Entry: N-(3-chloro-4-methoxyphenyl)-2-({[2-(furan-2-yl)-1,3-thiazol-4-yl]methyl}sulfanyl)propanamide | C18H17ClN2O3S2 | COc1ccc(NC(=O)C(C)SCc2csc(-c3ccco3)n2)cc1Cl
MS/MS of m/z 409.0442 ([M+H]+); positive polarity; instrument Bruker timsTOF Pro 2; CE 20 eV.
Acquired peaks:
mz,intensity,formula
224.0206,999,C10H10NOS2+
409.0445,987,C18H18ClN2O3S2+
252.0153,474,C11H10NO2S2+
164.0172,371,C8H6NOS+
195.9890,28,C8H6NOS2+
CCS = 188.0
